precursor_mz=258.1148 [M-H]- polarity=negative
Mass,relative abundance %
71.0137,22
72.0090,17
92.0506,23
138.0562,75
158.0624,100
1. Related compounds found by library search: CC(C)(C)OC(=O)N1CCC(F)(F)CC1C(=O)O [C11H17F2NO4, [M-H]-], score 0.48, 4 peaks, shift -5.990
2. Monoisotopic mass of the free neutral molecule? 259.1220
3. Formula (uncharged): C12H18FNO4
4. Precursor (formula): C12H17FNO4-
5. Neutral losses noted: C5H8O2 (a Boc group, as isobutene + CO2) to 158.0624
6. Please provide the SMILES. O=C(O)C1C2CC(CC2F)N1C(=O)OC(C)(C)C
7. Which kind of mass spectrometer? Orbitrap ID-X
8. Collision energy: 60% (normalized)
